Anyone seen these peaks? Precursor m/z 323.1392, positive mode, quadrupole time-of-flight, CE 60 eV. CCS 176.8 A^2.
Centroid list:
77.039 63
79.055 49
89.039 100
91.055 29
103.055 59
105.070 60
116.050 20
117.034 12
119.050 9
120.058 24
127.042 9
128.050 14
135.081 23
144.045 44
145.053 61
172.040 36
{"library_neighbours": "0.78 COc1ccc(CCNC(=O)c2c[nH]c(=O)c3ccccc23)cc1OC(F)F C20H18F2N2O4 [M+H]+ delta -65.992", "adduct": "[M+H]+", "formula": "C19H18N2O3", "precursor_ion": "C19H19N2O3+", "name": "N-[2-(4-methoxyphenyl)ethyl]-1-oxo-1,2-dihydroisoquinoline-4-carboxamide", "smiles": "COc1ccc(CCNC(=O)c2c[nH]c(=O)c3ccccc23)cc1"}
